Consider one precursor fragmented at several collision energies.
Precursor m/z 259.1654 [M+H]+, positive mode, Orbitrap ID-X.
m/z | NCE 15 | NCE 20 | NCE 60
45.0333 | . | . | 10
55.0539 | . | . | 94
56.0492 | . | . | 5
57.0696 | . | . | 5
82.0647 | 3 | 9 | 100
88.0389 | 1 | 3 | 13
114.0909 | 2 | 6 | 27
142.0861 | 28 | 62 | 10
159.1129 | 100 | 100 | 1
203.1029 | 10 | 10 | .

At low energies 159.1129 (C7H15N2O2+) dominates the spectrum; 82.0647 (C5H8N+) does so at high energies.
fragments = 203.1029 C8H15N2O4+, 159.1129 C7H15N2O2+, 142.0861 C7H12NO2+, 114.0909 C6H12NO+, 88.0389 C3H6NO2+, 82.0647 C5H8N+, 55.0539 C4H7+, 45.0333 C2H5O+
formula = C12H22N2O4
name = 1-tert-Butyl 2-methyl 4-aminopiperidine-1,2-dicarboxylate
smiles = C1(N)CCN(C(=O)OC(C)(C)C)C(C(=O)OC)C1
